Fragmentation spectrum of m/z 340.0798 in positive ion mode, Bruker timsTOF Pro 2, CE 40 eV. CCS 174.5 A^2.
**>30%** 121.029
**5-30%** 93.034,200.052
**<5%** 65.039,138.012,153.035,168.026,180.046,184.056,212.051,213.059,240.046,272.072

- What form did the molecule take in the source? [M+H]+
- Deduce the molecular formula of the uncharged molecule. C16H12F3NO4
- Major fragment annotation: 153.035 C8H6FO2+, 121.029 C7H5O2+, 93.034 C6H5O+
- What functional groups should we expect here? ester, amide, methoxy, benzene ring, aryl fluoride
- Resolved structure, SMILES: COC(=O)c1cc(NC(=O)c2ccccc2OC(F)F)ccc1F
